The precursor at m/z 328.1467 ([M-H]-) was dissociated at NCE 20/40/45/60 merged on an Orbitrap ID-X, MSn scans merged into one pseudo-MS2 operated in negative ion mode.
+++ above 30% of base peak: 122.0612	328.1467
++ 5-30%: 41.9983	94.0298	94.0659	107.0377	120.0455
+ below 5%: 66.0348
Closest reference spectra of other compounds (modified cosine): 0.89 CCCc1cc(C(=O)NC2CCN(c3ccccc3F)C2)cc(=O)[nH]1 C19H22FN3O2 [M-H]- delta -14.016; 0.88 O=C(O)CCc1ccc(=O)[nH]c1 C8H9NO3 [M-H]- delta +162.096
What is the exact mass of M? 329.1540
Give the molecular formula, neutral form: C18H20FN3O2
Assign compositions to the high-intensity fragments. 122.0612 C7H8NO-, 120.0455 C7H6NO-, 107.0377 C6H5NO-, 94.0659 C6H8N-, 94.0298 C5H4NO-, 66.0348 C4H4N-, 41.9983 CNO-
SMILES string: CCc1cc(C(=O)NC2CCN(c3ccccc3F)C2)cc(=O)[nH]1
